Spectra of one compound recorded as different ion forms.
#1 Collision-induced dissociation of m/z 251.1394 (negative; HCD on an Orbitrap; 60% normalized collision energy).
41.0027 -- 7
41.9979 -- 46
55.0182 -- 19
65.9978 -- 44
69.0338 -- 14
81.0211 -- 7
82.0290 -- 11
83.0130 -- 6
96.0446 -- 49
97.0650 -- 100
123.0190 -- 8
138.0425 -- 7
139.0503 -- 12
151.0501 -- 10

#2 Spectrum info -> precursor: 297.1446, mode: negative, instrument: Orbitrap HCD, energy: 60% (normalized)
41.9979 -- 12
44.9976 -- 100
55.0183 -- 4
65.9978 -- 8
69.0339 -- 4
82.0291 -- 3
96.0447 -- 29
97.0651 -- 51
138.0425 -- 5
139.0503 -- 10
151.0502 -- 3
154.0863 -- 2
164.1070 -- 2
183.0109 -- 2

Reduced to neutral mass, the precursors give 252.1467 from 251.1394 as [M-H]-, 252.1464 from 297.1446 as [M+HCOO]-.
Q: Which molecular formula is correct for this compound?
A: C13H20N2O3
Q: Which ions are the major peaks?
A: from the [M-H]- precursor, 97.0650 C6H9O-, 96.0446 C5H6NO-, 69.0338 C4H5O-, 55.0182 C3H3O-, 41.9979 CNO-
Q: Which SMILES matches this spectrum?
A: Cc1noc(C)c1C(=O)NCC1(CO)CCCC1
